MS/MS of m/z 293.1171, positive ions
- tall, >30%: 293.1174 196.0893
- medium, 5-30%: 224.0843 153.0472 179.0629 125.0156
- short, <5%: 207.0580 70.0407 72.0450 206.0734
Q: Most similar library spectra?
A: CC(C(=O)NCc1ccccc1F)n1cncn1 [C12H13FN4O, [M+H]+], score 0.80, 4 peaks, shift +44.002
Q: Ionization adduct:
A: [M+H]+
Q: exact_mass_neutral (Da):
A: 292.1091
Q: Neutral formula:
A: C14H17ClN4O
Q: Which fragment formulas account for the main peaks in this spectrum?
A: 224.0843 C12H15ClNO+, 207.0580 C12H12ClO+, 196.0893 C11H15ClN+, 153.0472 C9H10Cl+, 125.0156 C7H6Cl+
Q: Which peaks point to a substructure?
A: 125.0156 = chlorobenzyl
Q: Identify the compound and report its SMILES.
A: CC(Cc1ccc(Cl)cc1)NC(=O)C(C)n1cncn1
Q: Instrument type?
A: Bruker timsTOF Pro 2
Q: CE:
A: 20 eV
Q: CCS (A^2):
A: 160.8
